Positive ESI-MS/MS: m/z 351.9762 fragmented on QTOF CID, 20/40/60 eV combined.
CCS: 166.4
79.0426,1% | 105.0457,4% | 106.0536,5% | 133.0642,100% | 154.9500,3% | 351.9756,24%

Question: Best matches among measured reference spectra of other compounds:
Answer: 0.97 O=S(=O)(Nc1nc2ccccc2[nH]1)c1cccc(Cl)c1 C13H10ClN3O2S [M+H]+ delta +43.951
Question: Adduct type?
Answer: [M+H]+
Question: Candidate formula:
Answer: C13H10BrN3O2S
Question: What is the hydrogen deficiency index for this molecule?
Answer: 10
Question: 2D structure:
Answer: O=S(=O)(Nc1nc2ccccc2[nH]1)c1cccc(Br)c1
